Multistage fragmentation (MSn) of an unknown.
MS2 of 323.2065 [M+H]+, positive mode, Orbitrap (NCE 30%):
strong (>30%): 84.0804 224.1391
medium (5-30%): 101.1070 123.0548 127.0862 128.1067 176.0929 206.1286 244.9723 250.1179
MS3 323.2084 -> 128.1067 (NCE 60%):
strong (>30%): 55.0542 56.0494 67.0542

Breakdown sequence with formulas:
C16H27N4O3+ -(C9H13N3O2)-> C7H14NO+
formula: C16H26N4O3
smiles: Cc1cc(CC(=O)NC2CCN(C(=O)NC(C)(C)C)CC2)no1
